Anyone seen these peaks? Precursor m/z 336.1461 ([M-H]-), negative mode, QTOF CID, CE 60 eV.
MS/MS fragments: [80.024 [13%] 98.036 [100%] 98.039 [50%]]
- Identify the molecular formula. C18H19N5O2
- What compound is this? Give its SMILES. O=C(Cn1cnnn1)NCCc1ccc(OCc2ccccc2)cc1
